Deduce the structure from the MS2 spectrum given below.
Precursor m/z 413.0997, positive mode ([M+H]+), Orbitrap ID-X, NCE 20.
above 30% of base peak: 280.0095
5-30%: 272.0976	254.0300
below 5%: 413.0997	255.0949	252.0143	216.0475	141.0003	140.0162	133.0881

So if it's [M+H]+, the molecule itself is 413.0997 - 1.0073 = 412.0924 Da.
Even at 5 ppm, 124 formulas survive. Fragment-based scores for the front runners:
C18H21FN2O4S2 -0.6 ppm, 100%
C16H15F3N6O2S -1.2 ppm, 100%
C21H20N2O3S2 +2.2 ppm, 100%
Tie-break: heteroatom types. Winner C21H20N2O3S2 (+2.2 ppm, RDBE 13); runner-up C18H21FN2O4S2 needs more element kinds.
Which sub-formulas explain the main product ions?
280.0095 C12H10NO3S2+, loss of C9H11N
272.0976 C15H16N2OS+, loss of C6H5O2S
254.0300 C11H12NO2S2+, loss of C10H9NO
216.0475 C12H10NOS+, loss of C9H11NO2S
140.0162 C6H6NOS+, loss of C15H15NO2S
Likely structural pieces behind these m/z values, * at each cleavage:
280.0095 *C(=O)c1sccc1N(C)S(=O)(=O)c1ccccc1
272.0976 *N(C)c1ccsc1C(=O)Nc1ccc2c(c1)CCC2
254.0300 *c1sccc1N(C)S(=O)(=O)c1ccccc1
140.0162 *C(=O)c1sccc1N(*)C
Output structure CN(c1ccsc1C(=O)Nc1ccc2c(c1)CCC2)S(=O)(=O)c1ccccc1, formula C21H20N2O3S2.
